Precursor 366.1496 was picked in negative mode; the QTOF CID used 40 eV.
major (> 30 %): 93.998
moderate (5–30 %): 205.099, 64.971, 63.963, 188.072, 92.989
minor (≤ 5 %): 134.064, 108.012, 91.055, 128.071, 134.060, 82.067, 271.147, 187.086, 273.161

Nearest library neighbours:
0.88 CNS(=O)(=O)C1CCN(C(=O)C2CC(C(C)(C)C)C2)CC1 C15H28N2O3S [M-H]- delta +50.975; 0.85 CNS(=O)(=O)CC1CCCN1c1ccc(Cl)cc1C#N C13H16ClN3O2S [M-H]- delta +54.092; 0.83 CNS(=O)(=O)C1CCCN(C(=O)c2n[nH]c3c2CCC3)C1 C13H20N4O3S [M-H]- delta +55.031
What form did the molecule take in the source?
[M-H]-
Assigned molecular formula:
C17H25N3O4S
Proposed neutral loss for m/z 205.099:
C6H11NO2S
Give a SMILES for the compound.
CNS(=O)(=O)CC1CCCN1C(=O)C(C)NC(=O)c1cccc(C)c1
